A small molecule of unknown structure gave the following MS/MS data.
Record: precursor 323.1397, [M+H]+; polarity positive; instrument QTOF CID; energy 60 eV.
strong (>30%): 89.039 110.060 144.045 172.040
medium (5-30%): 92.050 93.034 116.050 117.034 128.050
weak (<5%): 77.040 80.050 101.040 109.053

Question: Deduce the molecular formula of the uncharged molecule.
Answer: C19H18N2O3
Question: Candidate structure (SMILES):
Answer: CCCOc1cccc(NC(=O)c2c[nH]c(=O)c3ccccc23)c1
